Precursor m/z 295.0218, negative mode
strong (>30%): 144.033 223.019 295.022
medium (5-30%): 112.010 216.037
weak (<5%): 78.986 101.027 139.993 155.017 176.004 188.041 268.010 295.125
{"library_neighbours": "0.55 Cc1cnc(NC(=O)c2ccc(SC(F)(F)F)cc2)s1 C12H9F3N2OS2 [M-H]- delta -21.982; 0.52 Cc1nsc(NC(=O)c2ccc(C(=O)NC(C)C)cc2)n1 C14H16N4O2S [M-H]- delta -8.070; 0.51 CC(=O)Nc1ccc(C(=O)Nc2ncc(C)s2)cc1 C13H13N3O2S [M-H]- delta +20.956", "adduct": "[M-H]-", "neutral_mass": "296.0289", "formula": "C12H12N2O3S2", "fragments": "216.037 C11H8N2OS-; 188.041 C10H8N2S-; 155.017 C7H7O2S-; 139.993 C6H4O2S-; 112.010 C4H4N2S-", "groups": "amide, sulfone, benzene ring, thiazole", "name": "4-methanesulfonyl-N-(5-methyl-1,3-thiazol-2-yl)benzamide", "smiles": "Cc1cnc(NC(=O)c2ccc(S(C)(=O)=O)cc2)s1", "instrument": "Bruker timsTOF Pro 2", "collision_energy": "20/40/60 eV combined", "ccs": "168.8"}
